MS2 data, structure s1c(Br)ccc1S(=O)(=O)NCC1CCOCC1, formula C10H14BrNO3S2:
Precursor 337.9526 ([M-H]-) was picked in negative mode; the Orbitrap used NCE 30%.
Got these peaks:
m/z 64.9697/2 78.9183/11 80.9799/13 94.9830/9 258.0256/100 337.9521/22
